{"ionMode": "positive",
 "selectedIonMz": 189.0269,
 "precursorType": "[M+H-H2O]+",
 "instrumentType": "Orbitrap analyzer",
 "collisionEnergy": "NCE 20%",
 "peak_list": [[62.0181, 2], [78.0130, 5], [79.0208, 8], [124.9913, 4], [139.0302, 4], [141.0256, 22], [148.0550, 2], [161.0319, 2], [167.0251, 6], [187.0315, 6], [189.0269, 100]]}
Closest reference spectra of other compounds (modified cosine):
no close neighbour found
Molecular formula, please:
C7H5F3N2O2
State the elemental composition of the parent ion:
C7H4F3N2O+
Known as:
2-AMINO-4-(TRIFLUOROMETHYL)NICOTINIC ACID
Canonical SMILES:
Nc1nccc(C(F)(F)F)c1C(=O)O
